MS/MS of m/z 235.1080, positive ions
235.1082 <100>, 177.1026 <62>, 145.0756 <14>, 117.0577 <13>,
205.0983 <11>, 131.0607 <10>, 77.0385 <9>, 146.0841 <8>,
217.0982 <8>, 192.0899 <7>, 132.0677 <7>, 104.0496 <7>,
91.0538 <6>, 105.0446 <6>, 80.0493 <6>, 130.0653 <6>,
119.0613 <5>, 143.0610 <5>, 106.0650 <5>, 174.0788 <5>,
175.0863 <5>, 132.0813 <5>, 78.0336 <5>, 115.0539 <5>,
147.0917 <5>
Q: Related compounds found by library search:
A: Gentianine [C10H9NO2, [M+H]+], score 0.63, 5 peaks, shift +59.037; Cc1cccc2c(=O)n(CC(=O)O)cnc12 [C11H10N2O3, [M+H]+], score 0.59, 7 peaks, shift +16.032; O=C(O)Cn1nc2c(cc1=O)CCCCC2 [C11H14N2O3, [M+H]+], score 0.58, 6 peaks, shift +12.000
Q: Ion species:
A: [M+H-NH3]+
Q: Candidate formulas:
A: C12H17N3O3 (+1.1 ppm), C12H20ClF2N (+8.1 ppm), C12H17F4N (-9.7 ppm); 9 CHNOPSFCl formulas within 10 ppm
Q: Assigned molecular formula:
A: C12H17N3O3
Q: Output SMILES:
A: COc1ncc(NCC2(C)COC2)cc1C(N)=O
Q: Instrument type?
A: Bruker timsTOF Pro 2
Q: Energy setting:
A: stepped 20/40/60 eV
Q: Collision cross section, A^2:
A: 147.8
